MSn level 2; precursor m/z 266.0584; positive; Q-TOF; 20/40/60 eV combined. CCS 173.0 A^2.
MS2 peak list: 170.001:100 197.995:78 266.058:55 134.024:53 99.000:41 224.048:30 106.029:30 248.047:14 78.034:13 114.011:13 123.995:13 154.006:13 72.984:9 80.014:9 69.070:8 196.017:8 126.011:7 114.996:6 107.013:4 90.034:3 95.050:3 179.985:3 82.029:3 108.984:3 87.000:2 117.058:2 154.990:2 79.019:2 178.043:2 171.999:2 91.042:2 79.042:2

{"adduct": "[M+H-CH3OH]+", "formula": "C14H16ClNO4", "smiles": "COC1(CC(=O)Nc2ccc(Cl)c(C(=O)O)c2)CCC1", "name": "2-chloro-5-[2-(1-methoxycyclobutyl)acetamido]benzoic acid"}
